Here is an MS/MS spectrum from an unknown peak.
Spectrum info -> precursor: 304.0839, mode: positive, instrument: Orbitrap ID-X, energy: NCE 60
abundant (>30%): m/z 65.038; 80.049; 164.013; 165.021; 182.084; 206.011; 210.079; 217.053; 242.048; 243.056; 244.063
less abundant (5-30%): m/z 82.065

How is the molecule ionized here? [M+H]+. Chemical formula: C15H14ClN3O2. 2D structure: COC(CNc1ncnc2ccc(Cl)cc12)c1ccco1.
